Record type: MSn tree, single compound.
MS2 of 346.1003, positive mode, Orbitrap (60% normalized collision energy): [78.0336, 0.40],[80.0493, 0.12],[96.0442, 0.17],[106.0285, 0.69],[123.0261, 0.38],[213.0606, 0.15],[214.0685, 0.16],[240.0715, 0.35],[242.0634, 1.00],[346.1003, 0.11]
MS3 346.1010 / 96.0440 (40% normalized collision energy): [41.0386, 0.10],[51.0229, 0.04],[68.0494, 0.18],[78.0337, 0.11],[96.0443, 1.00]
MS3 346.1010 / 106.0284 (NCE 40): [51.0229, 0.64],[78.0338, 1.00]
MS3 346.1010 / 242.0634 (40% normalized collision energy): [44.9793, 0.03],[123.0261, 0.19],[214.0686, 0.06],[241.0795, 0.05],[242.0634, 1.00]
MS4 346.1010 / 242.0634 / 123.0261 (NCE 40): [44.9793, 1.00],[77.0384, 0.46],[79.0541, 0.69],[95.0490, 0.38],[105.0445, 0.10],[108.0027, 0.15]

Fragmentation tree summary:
C20H16N3OS+, minus C14H12N2S gives C6H4NO+
ADDUCT	[M+H]+
FORMULA	C20H15N3OS
SMILES	Cc1ccc2nc(-c3ccc(NC(=O)c4cccnc4)cc3)sc2c1
NAME	N-[4-(6-methyl-1,3-benzothiazol-2-yl)phenyl]pyridine-3-carboxamide
